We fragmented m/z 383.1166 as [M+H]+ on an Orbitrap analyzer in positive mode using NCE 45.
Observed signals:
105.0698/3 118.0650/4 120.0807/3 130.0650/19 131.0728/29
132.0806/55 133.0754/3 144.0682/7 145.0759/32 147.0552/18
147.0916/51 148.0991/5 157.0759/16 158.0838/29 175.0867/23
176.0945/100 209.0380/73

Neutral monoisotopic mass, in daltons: 382.1100
Candidate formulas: C19H18N4O3S (-1.7 ppm), C12H15FN10O2S (+2.4 ppm), C12H18N10OS2 (-3.5 ppm), C14H22O12 (-4.7 ppm); 75 CHNOPSFCl formulas within 5 ppm
Elemental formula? C19H18N4O3S
Interpreted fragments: 209.0380 C9H9N2O2S+, 176.0945 C10H12N2O+, 147.0916 C9H11N2+, 145.0759 C9H9N2+, 132.0806 C9H10N+
What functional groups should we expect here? lactam; aniline nitrogen; sulfonamide; benzene ring; pyrazole
Inferred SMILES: O=C1CCCc2cc(NS(=O)(=O)c3cnn(-c4ccccc4)c3)ccc2N1
